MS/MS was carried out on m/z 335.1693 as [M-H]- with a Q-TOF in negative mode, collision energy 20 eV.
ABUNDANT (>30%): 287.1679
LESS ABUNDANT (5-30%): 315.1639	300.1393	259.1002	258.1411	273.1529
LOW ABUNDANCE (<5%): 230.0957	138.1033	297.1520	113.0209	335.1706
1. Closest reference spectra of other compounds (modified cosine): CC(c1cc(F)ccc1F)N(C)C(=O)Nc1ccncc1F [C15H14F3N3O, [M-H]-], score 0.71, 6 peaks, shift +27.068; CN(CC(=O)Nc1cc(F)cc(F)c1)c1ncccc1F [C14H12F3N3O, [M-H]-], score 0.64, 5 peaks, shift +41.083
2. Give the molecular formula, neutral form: C17H22F2N4O
3. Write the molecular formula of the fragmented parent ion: C17H21F2N4O-
4. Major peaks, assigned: 315.1639 C17H20FN4O-; 300.1393 C16H17FN4O-; 287.1679 C16H20FN4-; 259.1002 C13H12FN4O-
5. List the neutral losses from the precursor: FH (hydrogen fluoride) to 315.1639
6. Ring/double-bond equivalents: 8
7. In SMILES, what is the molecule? CC(c1cc(F)ccc1F)N(C)C(=O)Nc1cnn(C(C)(C)C)c1
